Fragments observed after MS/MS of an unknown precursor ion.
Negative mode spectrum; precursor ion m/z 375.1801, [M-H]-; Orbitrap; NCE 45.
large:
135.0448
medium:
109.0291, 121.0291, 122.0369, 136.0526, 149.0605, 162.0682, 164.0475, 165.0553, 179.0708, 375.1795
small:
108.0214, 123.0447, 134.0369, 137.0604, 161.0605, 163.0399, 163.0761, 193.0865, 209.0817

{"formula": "C21H28O6", "class": "Diarylheptanoids / Linear diarylheptanoids", "smiles": "COc1cc(CCC(O)CC(O)CCc2ccc(O)c(OC)c2)ccc1O", "name": "1,7-bis(4-hydroxy-3-methoxyphenyl)heptane-3,5-diol"}
